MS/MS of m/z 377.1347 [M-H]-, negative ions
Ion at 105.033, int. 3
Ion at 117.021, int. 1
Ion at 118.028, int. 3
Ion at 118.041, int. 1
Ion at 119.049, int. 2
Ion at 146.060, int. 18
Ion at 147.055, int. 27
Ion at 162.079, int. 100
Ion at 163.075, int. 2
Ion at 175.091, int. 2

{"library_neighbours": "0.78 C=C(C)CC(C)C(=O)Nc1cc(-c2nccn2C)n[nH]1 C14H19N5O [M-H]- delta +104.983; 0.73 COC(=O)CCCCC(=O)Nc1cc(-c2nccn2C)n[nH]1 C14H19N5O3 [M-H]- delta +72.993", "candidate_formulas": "C17H17F3N6O (+1.0 ppm), C16H24F2N2O4S (-1.3 ppm), C12H26ClF2N4O3P (+5.5 ppm); 124 CHNOPSFCl formulas within 10 ppm", "formula": "C17H17F3N6O", "precursor_ion": "C17H16F3N6O-", "fragments": "162.079 C7H8N5-; 146.060 C9H8NO-; 118.028 C7H4NO-", "smiles": "CC(C(=O)Nc1ccccc1C(F)(F)F)n1cnc2c(N(C)C)ncnc21", "instrument": "Bruker timsTOF Pro 2", "collision_energy": "60 eV", "ccs": "186.3"}
